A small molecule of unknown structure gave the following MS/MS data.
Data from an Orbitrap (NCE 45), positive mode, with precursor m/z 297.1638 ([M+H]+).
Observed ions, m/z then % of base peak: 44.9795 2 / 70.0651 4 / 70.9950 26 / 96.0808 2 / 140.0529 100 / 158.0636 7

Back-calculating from [M+H]+, 297.1638 - 1.0073 yields a neutral mass of 296.1565 Da.
Candidates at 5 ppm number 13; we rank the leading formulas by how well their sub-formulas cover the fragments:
C15H24N2O2S +2.3 ppm, 100%
C12H25FN2O3S -1.6 ppm, 29%
C8H24N8S2 0.0 ppm, 24%
C13H29O3PS -3.3 ppm, 20%
The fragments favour C15H24N2O2S (+2.3 ppm; RDBE 5).
So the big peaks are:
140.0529 C7H10NS+, loss of C8H15NO2
70.0651 C4H8N+, loss of C11H17NO2S
The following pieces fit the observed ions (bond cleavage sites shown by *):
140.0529 *Cc1csc(C(C)C)n1
The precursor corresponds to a C15H24N2O2S species with structure CC(C)c1nc(CN2CCCC(CCC(=O)O)C2)cs1.
